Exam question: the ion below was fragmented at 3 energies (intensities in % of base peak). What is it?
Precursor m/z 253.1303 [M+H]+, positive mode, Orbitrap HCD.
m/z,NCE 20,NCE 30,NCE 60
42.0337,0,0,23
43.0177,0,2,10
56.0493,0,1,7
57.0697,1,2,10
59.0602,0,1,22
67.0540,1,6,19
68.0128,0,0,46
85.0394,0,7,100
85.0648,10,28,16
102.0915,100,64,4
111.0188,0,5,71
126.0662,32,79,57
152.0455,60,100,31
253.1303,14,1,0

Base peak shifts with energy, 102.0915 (C5H12NO+) first, then 85.0394 (C3H5N2O+) at the top of the ramp.
formula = C11H16N4O3
smiles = COc1cc(NC(=O)NCC2CCCO2)ncn1
